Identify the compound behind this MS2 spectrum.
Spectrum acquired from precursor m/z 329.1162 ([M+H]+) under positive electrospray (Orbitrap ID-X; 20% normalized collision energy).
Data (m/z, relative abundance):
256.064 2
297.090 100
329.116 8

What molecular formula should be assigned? C17H17ClN4O
Assigned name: N-[2-(3-Chlorophenyl)-2-methoxypropyl]pyrido[3,4-d]pyrimidin-4-amine
SMILES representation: c1c(Cl)cccc1C(C)(CNc1ncnc2cnccc12)OC
